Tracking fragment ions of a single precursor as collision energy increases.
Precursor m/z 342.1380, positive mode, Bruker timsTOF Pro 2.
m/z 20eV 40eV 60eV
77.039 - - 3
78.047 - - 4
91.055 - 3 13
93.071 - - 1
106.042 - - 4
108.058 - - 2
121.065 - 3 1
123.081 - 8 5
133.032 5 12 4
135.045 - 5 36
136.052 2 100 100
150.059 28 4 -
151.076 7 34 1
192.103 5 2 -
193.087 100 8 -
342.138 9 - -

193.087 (C11H13O3+) is most intense at low collision energy but is overtaken by 136.052 (C8H8O2+) at high collision energy.
Question: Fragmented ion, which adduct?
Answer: [M+H]+
Question: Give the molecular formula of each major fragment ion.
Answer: 193.087 C11H13O3+; 151.076 C9H11O2+; 150.059 C5H12NO2S+; 136.052 C8H8O2+; 135.045 C8H7O2+; 133.032 C5H9O2S+; 91.055 C7H7+
Question: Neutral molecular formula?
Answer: C16H23NO5S
Question: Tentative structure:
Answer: COc1cc(C)ccc1OCCC(=O)NC1(C)CCS(=O)(=O)C1
